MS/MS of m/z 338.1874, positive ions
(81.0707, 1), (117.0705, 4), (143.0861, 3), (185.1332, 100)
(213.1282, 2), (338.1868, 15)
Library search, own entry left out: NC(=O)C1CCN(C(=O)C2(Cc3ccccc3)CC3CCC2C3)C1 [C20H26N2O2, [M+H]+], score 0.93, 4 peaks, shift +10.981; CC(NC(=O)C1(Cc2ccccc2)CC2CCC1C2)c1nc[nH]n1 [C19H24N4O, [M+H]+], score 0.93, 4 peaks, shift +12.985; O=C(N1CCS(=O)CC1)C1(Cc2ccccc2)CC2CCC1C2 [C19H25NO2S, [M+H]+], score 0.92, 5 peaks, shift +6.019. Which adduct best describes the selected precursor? [M+H]+. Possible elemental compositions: C17H24FN3O3 (-0.1 ppm), C14H29Cl2N5 (+0.4 ppm), C20H23N3O2 (+3.3 ppm), C17H27ClF3N (+5.1 ppm), C12H27N5O4S (+5.2 ppm); 28 CHNOPSFCl formulas within 10 ppm. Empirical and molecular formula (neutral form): C20H23N3O2. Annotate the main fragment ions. 185.1332 C14H17+, 117.0705 C9H9+. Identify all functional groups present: amide; benzene ring; pyrimidine. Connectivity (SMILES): Cn1ccc(NC(=O)C2(Cc3ccccc3)CC3CCC2C3)nc1=O. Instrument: Bruker timsTOF Pro 2. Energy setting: 20 eV. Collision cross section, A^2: 180.3.
